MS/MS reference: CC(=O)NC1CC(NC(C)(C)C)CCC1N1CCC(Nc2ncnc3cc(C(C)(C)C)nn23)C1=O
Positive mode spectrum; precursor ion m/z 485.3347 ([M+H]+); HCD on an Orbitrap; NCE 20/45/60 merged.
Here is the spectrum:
96.0806	195	C6H10N+
98.0712	114
126.0660	136
134.0962	211	C9H12N+
150.1024	240	C8H12N3+
161.1071	587	C10H13N2+
166.1337	150	C9H16N3+
203.1289	119	C11H15N4+
218.1396	178	C11H16N5+
221.1398	169	C11H17N4O+
237.1707	250	C12H21N4O+
262.1660	184	C13H20N5O+
263.1499	156
275.1613	248	C13H19N6O+
352.2237	296	C19H26N7+
369.2505	458	C19H29N8+
411.2615	999	C21H31N8O+
412.2455	140	C21H30N7O2+
429.2720	492	C21H33N8O2+
485.3343	874	C25H41N8O2+
